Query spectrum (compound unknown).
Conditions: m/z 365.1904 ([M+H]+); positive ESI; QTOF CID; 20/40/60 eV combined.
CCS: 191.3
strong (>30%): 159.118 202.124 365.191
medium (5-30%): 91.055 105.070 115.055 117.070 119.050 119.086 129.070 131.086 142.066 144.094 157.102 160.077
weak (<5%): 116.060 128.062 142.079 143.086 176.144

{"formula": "C19H28N2O3S", "smiles": "Cc1ccc(C2CC(C)N(C(=O)NCC3CCCCS3(=O)=O)C2)cc1", "name": "N-[(1,1-dioxo-1lambda6-thian-2-yl)methyl]-2-methyl-4-(4-methylphenyl)pyrrolidine-1-carboxamide"}
